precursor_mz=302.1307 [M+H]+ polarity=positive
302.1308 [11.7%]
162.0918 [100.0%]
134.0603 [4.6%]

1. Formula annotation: C16H16FN3O2
2. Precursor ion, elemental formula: C16H17FN3O2+
3. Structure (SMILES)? c1nccc(C(=O)NC2CCCOC2c2ccncc2)c1F
4. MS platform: Bruker timsTOF Pro 2
5. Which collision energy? 20 eV
6. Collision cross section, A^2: 170.6
